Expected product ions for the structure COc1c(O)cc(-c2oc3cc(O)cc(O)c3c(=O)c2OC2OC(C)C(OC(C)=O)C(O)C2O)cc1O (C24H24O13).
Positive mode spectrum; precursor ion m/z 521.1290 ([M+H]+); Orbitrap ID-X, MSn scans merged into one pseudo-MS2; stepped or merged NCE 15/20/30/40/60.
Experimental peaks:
69.033[43.0]
83.049[9.5]
111.044[9.8]
129.055[43.2]
189.076[24.5]
219.029[18.8]
318.037[52.7]
333.061[100.0]
